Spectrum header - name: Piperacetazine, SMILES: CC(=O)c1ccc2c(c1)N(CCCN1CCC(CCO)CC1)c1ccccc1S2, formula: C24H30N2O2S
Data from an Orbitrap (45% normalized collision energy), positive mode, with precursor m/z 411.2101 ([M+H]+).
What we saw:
BIG PEAKS [above 30% of base peak]: 142.1226 [C8H16NO+],170.1539 [C10H20NO+]
MID-SIZE PEAKS [5-30%]: 254.0631 [C15H12NOS+],44.0495 [C2H6N+],112.1120 [C7H14N+]
SMALL PEAKS [below 5%]: 70.0650 [C4H8N+],124.1120 [C8H14N+],239.0761 [C15H13NS+]
